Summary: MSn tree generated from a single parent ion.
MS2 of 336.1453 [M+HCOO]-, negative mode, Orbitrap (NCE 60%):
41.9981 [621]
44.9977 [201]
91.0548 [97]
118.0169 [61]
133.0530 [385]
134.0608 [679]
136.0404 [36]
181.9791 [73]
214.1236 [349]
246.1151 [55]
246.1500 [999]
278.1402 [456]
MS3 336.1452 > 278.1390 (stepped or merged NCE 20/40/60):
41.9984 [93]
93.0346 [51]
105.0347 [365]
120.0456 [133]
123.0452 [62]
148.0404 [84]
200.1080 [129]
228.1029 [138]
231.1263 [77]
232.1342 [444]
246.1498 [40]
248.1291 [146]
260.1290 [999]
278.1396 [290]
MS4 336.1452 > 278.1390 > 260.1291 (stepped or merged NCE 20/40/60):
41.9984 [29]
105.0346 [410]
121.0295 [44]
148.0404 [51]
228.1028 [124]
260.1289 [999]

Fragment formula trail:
C17H22NO6- -(C2H2O2)-> C15H20NO4- -(H2O)-> C15H18NO3-
- Identify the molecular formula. C16H21NO4
- Proposed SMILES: COC1CCCCC1NC(=O)c1cccc(CC(=O)O)c1
